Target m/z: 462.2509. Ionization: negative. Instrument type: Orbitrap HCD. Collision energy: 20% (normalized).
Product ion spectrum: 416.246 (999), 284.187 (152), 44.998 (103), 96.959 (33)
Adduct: [M+HCOO]-
Candidate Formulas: C21H36FNO6 (+0.1 ppm), C25H31N5O (-0.4 ppm), C25H39NS2 (+0.7 ppm); 25 CHNOPSFCl formulas within 5 ppm
Formula: C25H31N5O
Neutral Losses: CH2O2 (formic acid from the adduct) to 416.246
Class: Organoheterocyclic compounds > Piperidines
Groups: amide, benzene ring, pyridine, piperidine
Smiles: O=C(CCc1ccccc1)N1CCCC2(C1)Nc1cccnc1N=C2NC1CCCC1
